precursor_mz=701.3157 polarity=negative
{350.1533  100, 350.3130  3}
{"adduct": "[2M-H]-", "formula": "C17H25N3O3S", "instrument": "Bruker timsTOF Pro 2", "collision_energy": "40 eV", "ccs": "266.9"}
